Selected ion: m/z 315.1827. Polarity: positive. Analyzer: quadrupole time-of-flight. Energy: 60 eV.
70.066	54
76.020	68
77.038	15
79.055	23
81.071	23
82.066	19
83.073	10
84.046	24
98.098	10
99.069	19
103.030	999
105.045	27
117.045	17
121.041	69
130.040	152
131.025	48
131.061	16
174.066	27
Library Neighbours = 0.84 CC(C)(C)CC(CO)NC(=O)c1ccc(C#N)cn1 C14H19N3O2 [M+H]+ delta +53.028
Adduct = [M+H]+
Formula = C17H22N4O2
Rdbe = 9
Smiles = CN(CC1CC1)CC1CN(C(=O)c2ccc(C#N)cn2)CCO1
